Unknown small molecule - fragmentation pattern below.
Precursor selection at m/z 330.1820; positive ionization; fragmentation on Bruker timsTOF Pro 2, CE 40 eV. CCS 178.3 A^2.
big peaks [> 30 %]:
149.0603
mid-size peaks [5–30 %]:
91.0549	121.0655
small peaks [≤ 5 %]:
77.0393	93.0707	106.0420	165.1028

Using [M+H]+, the arithmetic 330.1820 - 1.0073 gives 329.1747 Da for M.
The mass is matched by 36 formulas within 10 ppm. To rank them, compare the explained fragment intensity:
C11H23N9OS +0.3 ppm, 100%
C15H24FN3O4 -1.1 ppm, 100%
C18H23N3O3 +2.4 ppm, 100%
Result: C18H23N3O3 (+2.4 ppm, RDBE 9). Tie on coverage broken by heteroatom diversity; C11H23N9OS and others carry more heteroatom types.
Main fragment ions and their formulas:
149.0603 C9H9O2+, loss of C9H15N3O
121.0655 C8H9O+, loss of C10H15N3O2
91.0549 C7H7+, loss of C11H17N3O3
77.0393 C6H5+, loss of C12H19N3O3; phenyl
Rough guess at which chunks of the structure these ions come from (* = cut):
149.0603 *C(=O)c1ccc(C)c(OC)c1
121.0655 *c1ccc(C)c(OC)c1
91.0549 *c1ccc(C)c(*)c1
Annotation: COc1cc(C(=O)NC2CCC(Cc3nnc(C)o3)C2)ccc1C, C18H23N3O3
